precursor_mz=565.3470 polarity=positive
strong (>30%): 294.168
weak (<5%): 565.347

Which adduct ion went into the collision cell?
[2M+Na]+
Write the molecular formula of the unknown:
C14H25NO4
Molecular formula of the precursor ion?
C28H50N2NaO8+
Peak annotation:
294.168 C14H25NNaO4+
Instrument:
Bruker timsTOF Pro 2
CE:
20 eV
Collision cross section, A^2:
229.9
